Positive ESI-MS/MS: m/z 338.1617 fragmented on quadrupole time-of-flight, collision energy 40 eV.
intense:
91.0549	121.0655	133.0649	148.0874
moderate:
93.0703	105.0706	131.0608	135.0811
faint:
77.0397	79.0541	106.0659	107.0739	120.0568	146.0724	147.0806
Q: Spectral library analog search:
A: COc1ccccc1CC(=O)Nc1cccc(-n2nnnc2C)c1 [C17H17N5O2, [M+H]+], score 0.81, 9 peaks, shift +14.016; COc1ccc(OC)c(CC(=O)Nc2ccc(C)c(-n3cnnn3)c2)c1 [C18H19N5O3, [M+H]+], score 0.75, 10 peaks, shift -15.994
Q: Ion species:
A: [M+H]+
Q: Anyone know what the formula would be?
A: C18H19N5O2
Q: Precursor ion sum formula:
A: C18H20N5O2+
Q: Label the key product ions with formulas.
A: 133.0649 C9H9O+, 121.0655 C8H9O+, 91.0549 C7H7+
Q: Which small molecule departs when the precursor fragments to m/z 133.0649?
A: C9H11N5O
Q: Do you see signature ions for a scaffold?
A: 91.0549 = benzyl/tropylium, 77.0397 = phenyl
Q: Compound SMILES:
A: COc1ccccc1CCC(=O)Nc1ccc(C)c(-n2cnnn2)c1
